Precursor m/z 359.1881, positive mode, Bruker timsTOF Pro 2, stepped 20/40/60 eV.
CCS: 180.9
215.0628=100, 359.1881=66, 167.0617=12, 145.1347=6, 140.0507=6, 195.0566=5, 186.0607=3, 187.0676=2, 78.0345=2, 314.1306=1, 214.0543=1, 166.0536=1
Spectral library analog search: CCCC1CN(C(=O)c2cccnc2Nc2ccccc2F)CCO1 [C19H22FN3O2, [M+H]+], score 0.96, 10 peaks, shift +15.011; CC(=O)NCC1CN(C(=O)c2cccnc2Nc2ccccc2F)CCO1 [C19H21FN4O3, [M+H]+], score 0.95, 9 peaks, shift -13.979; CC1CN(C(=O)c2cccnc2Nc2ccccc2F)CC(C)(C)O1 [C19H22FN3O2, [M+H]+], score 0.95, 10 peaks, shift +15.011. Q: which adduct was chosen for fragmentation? [M+H]+. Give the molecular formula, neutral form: C19H23FN4O2. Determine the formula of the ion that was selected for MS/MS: C19H24FN4O2+. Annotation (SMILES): CN(C)CC1CN(C(=O)c2cccnc2Nc2ccccc2F)CCO1.
